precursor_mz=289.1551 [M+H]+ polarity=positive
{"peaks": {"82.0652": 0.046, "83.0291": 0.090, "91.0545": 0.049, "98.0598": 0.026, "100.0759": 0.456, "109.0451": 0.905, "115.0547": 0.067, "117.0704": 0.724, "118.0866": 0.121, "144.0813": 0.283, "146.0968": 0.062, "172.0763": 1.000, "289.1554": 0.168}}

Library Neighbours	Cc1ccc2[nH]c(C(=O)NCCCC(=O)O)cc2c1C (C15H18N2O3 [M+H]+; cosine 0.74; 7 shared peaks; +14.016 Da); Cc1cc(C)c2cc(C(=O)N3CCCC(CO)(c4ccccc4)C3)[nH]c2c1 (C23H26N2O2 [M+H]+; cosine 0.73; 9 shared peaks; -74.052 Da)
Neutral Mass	288.1474
Candidate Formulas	C16H20N2O3 (+1.5 ppm), C13H21FN2O4 (-2.5 ppm), C13H24ClF3O (+3.6 ppm); 20 CHNOPSFCl formulas within 10 ppm
Formula	C16H20N2O3
Smiles	c1cc(C)c(C)c2cc(C(=O)N3CC(O)CC3CO)[nH]c12
Instrument	Bruker timsTOF Pro 2
Collision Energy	20/40/60 eV combined
Ccs	170.7
